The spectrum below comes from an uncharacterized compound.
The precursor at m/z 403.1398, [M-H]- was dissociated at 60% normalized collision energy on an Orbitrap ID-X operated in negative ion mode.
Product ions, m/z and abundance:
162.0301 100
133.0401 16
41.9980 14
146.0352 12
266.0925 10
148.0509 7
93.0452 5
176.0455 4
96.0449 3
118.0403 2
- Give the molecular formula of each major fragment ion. 266.0925 C15H12N3O2-; 176.0455 C8H6N3O2-; 162.0301 C7H4N3O2-; 148.0509 C7H6N3O-; 146.0352 C7H4N3O-; 41.9980 CNO-
- Formula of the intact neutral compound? C22H20N4O4
- Ring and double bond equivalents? 15
- Predicted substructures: amide, benzene ring, pyridine, furan, pyrimidine
- Identify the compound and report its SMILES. O=C(Cn1c(=O)n(CCc2ccccc2)c(=O)c2ncccc21)NCc1ccco1
